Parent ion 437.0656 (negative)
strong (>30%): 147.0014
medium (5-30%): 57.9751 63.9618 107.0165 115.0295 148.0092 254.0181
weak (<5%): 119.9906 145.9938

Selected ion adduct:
[M-H]-
State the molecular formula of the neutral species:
C19H22N2O4S3
Note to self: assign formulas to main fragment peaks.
148.0092 C7H4N2S-; 147.0014 C7H3N2S-; 107.0165 C3H7O2S-
Class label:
Benzenoids > Benzene and substituted derivatives > Sulfanilides
Proposed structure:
CCCS(=O)(=O)c1nc2ccc(NS(=O)(=O)Cc3cc(C)ccc3C)cc2s1
So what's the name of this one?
1-(2,5-DIMETHYLPHENYL)-N-[2-(PROPANE-1-SULFONYL)-1,3-BENZOTHIAZOL-6-YL]METHANESULFONAMIDE
Which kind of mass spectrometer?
Orbitrap ID-X
Energy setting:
NCE 60%
